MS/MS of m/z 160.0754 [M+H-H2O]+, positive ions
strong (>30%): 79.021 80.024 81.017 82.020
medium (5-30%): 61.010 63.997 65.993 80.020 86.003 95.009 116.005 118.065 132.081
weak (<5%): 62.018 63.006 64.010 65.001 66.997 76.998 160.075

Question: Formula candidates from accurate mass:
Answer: C10H11NO2 (-1.6 ppm), C5H12ClN5 (+3.2 ppm)
Question: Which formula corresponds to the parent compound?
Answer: C10H11NO2
Question: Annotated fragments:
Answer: 132.081 C9H10N+, 118.065 C8H8N+
Question: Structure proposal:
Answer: c1ccc2c(c1)NCC2CC(=O)O
Question: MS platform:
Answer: Orbitrap ID-X
Question: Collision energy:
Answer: NCE 30
